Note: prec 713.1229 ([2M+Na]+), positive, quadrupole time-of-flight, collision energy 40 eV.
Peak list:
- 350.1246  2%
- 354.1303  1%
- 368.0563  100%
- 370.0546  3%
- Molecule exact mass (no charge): 345.0671
- Elemental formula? C17H15NO5S
- PRECURSOR_FORMULA: C34H30N2NaO10S2+
- What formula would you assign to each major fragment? 368.0563 C17H15NNaO5S+
